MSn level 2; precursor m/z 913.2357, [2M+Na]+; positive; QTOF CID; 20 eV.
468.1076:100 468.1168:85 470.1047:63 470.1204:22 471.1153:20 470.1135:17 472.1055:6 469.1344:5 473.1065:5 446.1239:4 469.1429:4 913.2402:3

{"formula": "C22H24ClN3O3S"}
